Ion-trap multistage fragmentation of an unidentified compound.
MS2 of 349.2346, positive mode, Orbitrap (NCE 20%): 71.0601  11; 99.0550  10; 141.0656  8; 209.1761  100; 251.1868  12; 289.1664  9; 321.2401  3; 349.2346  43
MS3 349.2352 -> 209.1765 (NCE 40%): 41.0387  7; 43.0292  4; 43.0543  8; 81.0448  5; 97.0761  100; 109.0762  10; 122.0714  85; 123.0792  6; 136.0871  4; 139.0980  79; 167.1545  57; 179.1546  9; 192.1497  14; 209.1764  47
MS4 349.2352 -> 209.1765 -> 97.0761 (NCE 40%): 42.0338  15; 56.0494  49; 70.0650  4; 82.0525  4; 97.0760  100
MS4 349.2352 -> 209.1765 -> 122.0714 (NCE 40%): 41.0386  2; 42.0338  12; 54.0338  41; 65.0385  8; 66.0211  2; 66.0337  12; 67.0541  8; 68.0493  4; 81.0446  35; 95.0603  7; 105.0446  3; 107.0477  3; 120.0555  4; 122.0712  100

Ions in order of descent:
C17H29N6O2+ -(C6H8N2O2)-> C11H21N4+ -(C6H12N2)-> C5H9N2+
C17H29N6O2+ -(C6H8N2O2)-> C11H21N4+ -(C5H13N)-> C6H8N3+
adduct: [M+H]+
formula: C17H28N6O2
smiles: CCCCCn1nc(C)c(C=NNC(=O)CC2NCCNC2=O)c1C
